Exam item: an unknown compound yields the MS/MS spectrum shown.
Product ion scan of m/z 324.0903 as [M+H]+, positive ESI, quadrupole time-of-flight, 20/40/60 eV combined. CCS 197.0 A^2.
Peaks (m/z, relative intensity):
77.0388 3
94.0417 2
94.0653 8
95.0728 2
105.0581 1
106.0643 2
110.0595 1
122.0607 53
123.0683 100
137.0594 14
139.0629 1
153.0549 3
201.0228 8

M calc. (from [M+H]+): 324.0903 - 1.0073 = 323.0830 Da
66 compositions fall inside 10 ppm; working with C15H17NO5S (+0.9 ppm; RDBE 8).
Interpreting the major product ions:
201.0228 C8H9O4S+, loss of C7H9NO
137.0594 C8H9O2+, loss of C7H9NO3S
123.0683 C7H9NO+, loss of C8H9O4S
122.0607 C7H8NO+, loss of C8H10O4S
94.0653 C6H8N+, loss of C9H10O5S
Pieces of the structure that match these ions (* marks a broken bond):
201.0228 *S(=O)(=O)c1ccc(OC)c(OC)c1
137.0594 *c1ccc(OC)c(OC)c1
123.0683 *Nc1ccc(C)c(O)c1
122.0607 *Nc1ccc(C)c(O)c1
Conclusion: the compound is O(C)c1ccc(S(=O)(=O)Nc2ccc(C)c(O)c2)cc1OC, formula C15H17NO5S.
